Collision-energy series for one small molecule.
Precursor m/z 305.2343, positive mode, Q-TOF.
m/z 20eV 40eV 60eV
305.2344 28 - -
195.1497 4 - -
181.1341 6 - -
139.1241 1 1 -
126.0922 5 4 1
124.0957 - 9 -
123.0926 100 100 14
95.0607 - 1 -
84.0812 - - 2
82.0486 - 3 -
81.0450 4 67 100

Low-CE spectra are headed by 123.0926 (C7H11N2+); high-CE spectra are headed by 81.0450 (C4H5N2+).
The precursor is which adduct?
[M+H]+
Suggest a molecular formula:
C17H28N4O
Compound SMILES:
CCCn1cc(CN2CCCC2CN(C(C)=O)C2CC2)cn1
